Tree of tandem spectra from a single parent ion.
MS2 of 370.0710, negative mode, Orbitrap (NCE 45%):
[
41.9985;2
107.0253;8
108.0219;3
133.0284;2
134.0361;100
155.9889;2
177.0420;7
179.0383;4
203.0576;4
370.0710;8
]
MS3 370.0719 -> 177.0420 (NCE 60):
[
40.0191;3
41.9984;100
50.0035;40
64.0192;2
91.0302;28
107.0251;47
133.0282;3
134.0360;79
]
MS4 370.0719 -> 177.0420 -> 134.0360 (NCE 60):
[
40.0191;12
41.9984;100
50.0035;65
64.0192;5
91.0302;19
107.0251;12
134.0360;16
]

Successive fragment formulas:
C17H13ClN5O3- -(C10H8ClNO)-> C7H5N4O2- -(CHNO)-> C6H4N3O-
{"adduct": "[M-H]-", "formula": "C17H14ClN5O3", "smiles": "O=C(NC1CCN(c2cccc(Cl)c2)C1=O)c1ccc2[nH]c(=O)[nH]c2n1"}
